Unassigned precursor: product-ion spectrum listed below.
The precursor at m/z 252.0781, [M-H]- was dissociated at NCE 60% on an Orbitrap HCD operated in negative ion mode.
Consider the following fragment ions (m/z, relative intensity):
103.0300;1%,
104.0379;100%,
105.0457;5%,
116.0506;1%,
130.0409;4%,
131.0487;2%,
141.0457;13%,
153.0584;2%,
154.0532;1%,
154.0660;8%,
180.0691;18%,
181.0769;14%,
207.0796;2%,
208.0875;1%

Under [M-H]-, neutral M equals 252.0781 + 1.0073 = 253.0854 Da.
There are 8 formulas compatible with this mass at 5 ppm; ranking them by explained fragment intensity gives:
C14H11N3O2 +1.0 ppm, 100%
C11H12FN3O3 -3.5 ppm, 80%
C6H13ClFN7O -0.1 ppm, 74%
C9H12ClN7 +4.4 ppm, 73%
C7H11N9S -1.7 ppm, 65%
Evidence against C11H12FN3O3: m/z 207.0796 is matched only by C13H9N3- from C14H11N3O2.
C14H11N3O2 (+1.0 ppm, RDBE 11) gives the best fit to the product ions.
Working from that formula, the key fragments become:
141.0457 C9H5N2-, loss of C5H5NO2
130.0409 C7H4N3-, loss of C7H6O2
Fragment-to-structure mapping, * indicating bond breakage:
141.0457 *c1cnn(-c2ccccc2)c1
130.0409 *c1c[nH]cc1-c1cnn(*)c1
Spectrum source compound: O=C(O)c1c[nH]cc1-c1cnn(-c2ccccc2)c1, C14H11N3O2.
